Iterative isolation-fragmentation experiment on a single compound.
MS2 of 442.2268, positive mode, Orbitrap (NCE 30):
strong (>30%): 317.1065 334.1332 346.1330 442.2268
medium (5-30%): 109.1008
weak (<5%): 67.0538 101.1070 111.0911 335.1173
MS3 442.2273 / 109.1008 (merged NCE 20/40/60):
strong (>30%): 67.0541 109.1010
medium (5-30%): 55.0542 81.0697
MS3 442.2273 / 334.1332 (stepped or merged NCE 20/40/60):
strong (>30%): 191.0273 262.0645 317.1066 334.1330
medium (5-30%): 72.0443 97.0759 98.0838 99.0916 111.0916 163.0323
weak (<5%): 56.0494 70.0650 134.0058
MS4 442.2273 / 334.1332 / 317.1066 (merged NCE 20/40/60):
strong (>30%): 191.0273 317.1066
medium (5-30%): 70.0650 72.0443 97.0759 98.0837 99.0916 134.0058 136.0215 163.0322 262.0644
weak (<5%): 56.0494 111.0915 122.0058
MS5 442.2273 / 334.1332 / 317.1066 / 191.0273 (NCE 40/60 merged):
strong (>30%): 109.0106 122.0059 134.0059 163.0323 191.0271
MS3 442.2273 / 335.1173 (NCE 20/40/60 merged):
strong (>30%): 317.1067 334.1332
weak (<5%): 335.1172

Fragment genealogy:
C23H32N5O2S+, minus C15H19N5O2S gives C8H13+
C23H32N5O2S+, minus C8H12 gives C15H20N5O2S+, minus H3N gives C15H17N4O2S+, minus C6H10N2O gives C9H7N2OS+
1. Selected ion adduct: [M+H]+
2. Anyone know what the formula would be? C23H31N5O2S
3. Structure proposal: CN1CCN(C(=O)c2cc(-c3cccs3)n(CC(=O)NCCC3=CCCCC3)n2)CC1
